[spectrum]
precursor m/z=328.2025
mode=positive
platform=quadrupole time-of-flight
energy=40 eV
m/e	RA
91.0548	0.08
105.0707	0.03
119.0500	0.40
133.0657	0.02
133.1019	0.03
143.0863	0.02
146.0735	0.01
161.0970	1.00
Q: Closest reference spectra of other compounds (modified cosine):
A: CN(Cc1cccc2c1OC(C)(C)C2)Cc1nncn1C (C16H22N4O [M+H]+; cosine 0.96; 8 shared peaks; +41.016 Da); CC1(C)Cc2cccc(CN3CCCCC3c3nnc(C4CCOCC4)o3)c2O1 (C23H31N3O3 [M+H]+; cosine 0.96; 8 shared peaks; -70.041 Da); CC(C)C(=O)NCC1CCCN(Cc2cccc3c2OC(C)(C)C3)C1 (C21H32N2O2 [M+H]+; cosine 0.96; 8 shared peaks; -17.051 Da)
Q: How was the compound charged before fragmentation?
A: [M+H]+
Q: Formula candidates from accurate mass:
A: C19H25N3O2 (+1.7 ppm), C16H26FN3O3 (-1.8 ppm), C9H26FN9OS (-3.9 ppm), C12H30N3O5P (+8.9 ppm), C15H21N9 (+9.9 ppm); 27 CHNOPSFCl formulas within 10 ppm
Q: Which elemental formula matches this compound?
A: C19H25N3O2
Q: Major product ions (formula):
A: 161.0970 C11H13O+, 119.0500 C8H7O+, 91.0548 C7H7+
Q: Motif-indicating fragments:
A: 91.0548 = benzyl/tropylium
Q: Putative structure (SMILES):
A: Cn1ccnc1C1OCCC1NCc1cccc2c1OC(C)(C)C2
